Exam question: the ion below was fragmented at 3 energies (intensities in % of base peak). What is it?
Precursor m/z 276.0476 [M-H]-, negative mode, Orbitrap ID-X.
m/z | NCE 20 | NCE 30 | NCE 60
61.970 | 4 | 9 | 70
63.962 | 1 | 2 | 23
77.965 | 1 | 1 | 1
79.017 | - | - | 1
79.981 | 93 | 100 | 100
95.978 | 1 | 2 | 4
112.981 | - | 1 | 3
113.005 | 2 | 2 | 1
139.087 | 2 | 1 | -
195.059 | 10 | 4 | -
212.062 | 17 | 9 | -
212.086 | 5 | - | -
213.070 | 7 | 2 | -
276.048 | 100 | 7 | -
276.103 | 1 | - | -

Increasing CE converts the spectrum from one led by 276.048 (C9H14N3O3S2-) to one led by 79.981 (H2NO2S-).
Q: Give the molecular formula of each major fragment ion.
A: 79.981 H2NO2S-, 63.962 O2S-, 61.970 NOS-
Q: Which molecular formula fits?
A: C9H15N3O3S2
Q: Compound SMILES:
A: NS(=O)(=O)c1cnc(NC2CCCC(O)C2)s1
